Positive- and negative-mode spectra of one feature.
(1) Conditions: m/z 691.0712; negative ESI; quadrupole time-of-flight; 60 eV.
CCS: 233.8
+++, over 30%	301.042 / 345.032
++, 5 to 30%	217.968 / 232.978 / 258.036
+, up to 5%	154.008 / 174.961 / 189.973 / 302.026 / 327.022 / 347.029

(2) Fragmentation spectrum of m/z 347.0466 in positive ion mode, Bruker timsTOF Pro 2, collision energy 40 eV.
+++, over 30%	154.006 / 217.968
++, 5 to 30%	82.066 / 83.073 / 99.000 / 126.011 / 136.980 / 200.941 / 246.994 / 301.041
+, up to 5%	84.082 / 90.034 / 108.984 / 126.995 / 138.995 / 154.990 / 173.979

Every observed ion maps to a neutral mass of 346.0392 from 691.0712 as [2M-H]-; 346.0393 from 347.0466 as [M+H]+.
1. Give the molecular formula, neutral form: C13H15ClN2O5S
2. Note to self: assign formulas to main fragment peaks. from the [2M-H]- precursor, 345.032 C13H14ClN2O5S-, 301.042 C12H14ClN2O3S-, 258.036 C11H13ClNO2S-, 217.968 C7H5ClNO3S-
3. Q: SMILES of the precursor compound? NC(=O)c1cc(Cl)cc(S(=O)(=O)N2CCC(C(=O)O)CC2)c1
